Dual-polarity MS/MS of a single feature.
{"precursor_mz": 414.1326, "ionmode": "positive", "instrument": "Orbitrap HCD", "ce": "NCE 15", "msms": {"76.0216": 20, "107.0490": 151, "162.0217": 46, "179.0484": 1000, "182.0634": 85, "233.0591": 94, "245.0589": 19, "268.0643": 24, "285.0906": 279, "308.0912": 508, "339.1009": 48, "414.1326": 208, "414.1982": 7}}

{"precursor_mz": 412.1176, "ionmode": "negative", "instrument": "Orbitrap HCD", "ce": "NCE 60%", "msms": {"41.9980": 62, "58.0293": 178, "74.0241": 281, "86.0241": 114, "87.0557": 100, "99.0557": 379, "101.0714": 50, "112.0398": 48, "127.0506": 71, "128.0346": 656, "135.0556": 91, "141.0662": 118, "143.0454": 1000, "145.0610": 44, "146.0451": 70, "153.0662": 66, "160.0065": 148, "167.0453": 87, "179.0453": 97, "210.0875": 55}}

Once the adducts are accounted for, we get 413.1253 from 414.1326 as [M+H]+; 413.1249 from 412.1176 as [M-H]-.
formula: C17H23N3O7S
fragments: from the [M-H]- precursor, 143.0454 C5H7N2O3-; 128.0346 C5H6NO3-; 99.0557 C4H7N2O-; 74.0241 C2H4NO2-; 58.0293 C2H4NO-
class: Organic acids and derivatives / Carboxylic acids and derivatives
smiles: NC(CCC(=O)NC(CSCc1ccc(O)cc1)C(=O)NCC(=O)O)C(=O)O
name: S-(4-Hydroxybenzyl)glutathione
